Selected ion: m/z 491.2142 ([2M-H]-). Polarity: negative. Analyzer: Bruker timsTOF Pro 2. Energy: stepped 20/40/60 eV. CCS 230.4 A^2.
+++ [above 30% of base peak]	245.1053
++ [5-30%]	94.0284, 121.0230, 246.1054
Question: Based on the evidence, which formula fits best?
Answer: C12H14N4O2
Question: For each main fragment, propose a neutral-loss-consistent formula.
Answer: 245.1053 C12H13N4O2-, 94.0284 C5H4NO-
Question: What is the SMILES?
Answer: O=C(NCCCn1ccnc1)c1ccc(O)nc1
